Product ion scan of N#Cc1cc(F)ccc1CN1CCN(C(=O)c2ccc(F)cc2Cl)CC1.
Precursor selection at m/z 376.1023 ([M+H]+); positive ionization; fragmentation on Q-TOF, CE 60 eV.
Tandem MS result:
107.030 3
108.985 9
128.991 59
134.041 8
156.987 100
CCS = 186.7
